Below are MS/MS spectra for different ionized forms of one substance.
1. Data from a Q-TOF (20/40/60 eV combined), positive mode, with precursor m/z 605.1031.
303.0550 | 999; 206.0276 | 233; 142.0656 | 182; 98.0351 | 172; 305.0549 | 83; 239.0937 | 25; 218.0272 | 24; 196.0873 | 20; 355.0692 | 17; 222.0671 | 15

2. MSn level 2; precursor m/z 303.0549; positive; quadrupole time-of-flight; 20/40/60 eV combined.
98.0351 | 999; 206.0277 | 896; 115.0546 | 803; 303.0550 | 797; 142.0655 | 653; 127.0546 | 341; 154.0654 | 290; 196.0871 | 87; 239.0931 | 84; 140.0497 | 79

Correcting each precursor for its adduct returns 302.0479 from 605.1031 as [2M+H]+; 302.0476 from 303.0549 as [M+H]+.
Question: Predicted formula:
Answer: C13H10N4O3S
Question: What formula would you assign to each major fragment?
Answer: from the [2M+H]+ precursor, 303.0550 C13H11N4O3S+, 142.0656 C10H8N+, 98.0351 C3H4N3O+
Question: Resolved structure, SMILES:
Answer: O=c1nc(CN2c3cccc4cccc(c34)S2(=O)=O)[nH][nH]1
